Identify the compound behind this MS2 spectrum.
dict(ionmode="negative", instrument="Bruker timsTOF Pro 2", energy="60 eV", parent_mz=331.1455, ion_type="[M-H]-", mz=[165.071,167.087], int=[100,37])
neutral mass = 332.1525
formula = C21H20N2O2
smiles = c1(=O)ccc(C(=O)NCC(c2ccccc2)c2ccccc2)cn1C
